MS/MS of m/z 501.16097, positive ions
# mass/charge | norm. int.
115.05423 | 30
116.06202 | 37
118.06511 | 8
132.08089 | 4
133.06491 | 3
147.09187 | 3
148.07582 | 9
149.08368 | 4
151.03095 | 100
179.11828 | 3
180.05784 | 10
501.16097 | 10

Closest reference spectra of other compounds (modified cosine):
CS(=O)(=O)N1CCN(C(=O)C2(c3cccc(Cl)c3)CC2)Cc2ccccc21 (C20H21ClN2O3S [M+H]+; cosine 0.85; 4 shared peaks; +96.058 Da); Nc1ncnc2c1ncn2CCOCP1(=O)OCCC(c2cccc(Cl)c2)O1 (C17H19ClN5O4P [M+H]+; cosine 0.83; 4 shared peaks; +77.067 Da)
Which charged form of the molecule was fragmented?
[M+H]+
Neutral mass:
500.1537
Possible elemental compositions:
C26H29ClN2O4S (+0.1 ppm), C27H22ClFN6O (+1.9 ppm), C22H27F2N2O7P (+2.6 ppm), C12H26ClF4N10O3P (-2.9 ppm), C22H22ClF5N6 (+4.5 ppm); 220 CHNOPSFCl formulas within 5 ppm
Formula:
C26H29ClN2O4S
Ion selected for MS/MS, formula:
C26H30ClN2O4S+
Annotate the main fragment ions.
180.05784 C10H11ClN+; 151.03095 C9H8Cl+; 148.07582 C9H10NO+; 133.06491 C9H9O+; 132.08089 C9H10N+; 118.06511 C8H8N+; 116.06202 C9H8+; 115.05423 C9H7+
What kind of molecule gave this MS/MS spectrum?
Benzenoids > Benzene and substituted derivatives > Sulfanilides
Substructure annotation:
alcohol; methoxy; tertiary amine; aniline nitrogen; sulfonamide; benzene ring; aryl chloride
Molecule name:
kn-93
Canonical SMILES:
COc1ccc(S(=O)(=O)N(CCO)c2ccccc2CN(C)CC=Cc2ccc(Cl)cc2)cc1
Instrument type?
Orbitrap ID-X
Collision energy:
merged NCE 20/30/45/60
